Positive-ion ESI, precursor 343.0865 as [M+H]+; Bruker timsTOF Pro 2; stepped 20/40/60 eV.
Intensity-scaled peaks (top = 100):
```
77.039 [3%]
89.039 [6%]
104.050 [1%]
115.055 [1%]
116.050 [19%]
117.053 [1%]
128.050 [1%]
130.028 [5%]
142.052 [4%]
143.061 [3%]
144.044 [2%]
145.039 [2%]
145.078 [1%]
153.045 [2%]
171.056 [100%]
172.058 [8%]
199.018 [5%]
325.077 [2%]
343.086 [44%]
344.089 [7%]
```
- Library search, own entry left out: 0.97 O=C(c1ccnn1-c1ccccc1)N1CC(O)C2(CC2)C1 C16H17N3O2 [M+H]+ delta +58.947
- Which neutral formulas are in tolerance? C12H17ClF2N2O5 (-0.5 ppm), C16H14N4O3S (+1.6 ppm), C16H19FO3S2 (+9.5 ppm); 104 CHNOPSFCl formulas within 10 ppm
- Which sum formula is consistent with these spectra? C16H14N4O3S
- Which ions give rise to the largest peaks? 171.056 C10H7N2O+; 143.061 C9H7N2+
- Fingerprint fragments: 77.039 = phenyl
- SMILES: c1(NC(=O)c2ccnn2-c2ccccc2)nc(C)c(C(=O)OC)s1
